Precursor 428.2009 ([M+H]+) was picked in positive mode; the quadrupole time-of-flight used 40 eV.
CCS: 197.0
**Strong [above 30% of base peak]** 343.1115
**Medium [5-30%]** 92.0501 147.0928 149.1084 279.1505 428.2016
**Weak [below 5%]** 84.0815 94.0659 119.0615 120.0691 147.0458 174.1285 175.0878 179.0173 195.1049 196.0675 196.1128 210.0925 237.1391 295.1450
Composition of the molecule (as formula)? C23H29N3O3S. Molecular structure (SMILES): O=C(CCc1ccc(S(=O)(=O)N2CCCCC2)cc1)N(Cc1cccnc1)C1CC1. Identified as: N-cyclopropyl-3-[4-(piperidine-1-sulfonyl)phenyl]-N-[(pyridin-3-yl)methyl]propanamide.
